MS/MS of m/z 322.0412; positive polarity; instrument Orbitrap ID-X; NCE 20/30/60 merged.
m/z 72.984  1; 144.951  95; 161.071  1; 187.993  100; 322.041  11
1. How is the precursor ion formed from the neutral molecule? [M+H]+
2. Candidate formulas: C14H12ClN3O2S (+0.2 ppm), C12H8FN5O3S (+2.3 ppm), C12H11N5O2S2 (-4.7 ppm), C8H12F4N3O2PS (+4.8 ppm); 42 CHNOPSFCl formulas within 5 ppm
3. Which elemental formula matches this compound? C14H12ClN3O2S
4. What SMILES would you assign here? O=C(NCCn1cc(-c2ccoc2)cn1)c1ccc(Cl)s1
